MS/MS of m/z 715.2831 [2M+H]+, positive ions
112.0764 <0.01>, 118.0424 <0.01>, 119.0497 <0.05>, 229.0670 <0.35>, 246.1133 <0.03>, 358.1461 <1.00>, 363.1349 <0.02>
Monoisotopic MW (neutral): 357.1376
Empirical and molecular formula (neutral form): C20H20FNO4
Annotation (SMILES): O=C(O)C1CCN(C(=O)c2cccc(COc3cccc(F)c3)c2)CC1
Instrument: Bruker timsTOF Pro 2
Which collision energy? 20/40/60 eV combined
CCS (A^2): 255.2
